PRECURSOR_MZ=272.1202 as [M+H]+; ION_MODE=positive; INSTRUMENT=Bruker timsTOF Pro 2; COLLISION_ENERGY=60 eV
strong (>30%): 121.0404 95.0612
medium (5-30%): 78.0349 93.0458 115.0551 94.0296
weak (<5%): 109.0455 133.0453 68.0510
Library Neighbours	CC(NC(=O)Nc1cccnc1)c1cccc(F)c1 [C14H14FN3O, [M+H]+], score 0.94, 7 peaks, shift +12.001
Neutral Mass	271.1121
Formula	C15H14FN3O
Smiles	O=C(Nc1cccnc1)NC1(c2ccccc2F)CC1
